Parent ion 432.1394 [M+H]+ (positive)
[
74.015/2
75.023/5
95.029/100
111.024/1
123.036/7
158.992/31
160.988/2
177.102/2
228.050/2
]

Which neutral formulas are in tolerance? C21H22FN3O4S (+1.4 ppm), C23H24Cl2FN3 (-2.3 ppm), C15H31Cl2N5OS2 (-6.0 ppm), C15H27ClFN3O6S (+6.5 ppm), C11H25F4N5O4S2 (+8.6 ppm); 207 CHNOPSFCl formulas within 10 ppm. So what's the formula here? C21H22FN3O4S. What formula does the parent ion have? C21H23FN3O4S+. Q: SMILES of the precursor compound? O=C(Nc1cccc(N2CCCC2=O)c1)C1CCCN1S(=O)(=O)c1ccc(F)cc1. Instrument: Bruker timsTOF Pro 2. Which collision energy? 60 eV. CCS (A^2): 202.1.
